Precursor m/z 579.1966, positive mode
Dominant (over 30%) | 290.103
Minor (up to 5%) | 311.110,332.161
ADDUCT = [2M+H]+
NEUTRAL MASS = 289.0950
FORMULA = C15H15NO5
FRAGMENTS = 290.103 C15H16NO5+
INSTRUMENT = Bruker timsTOF Pro 2
COLLISION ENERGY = 20 eV
CCS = 234.5
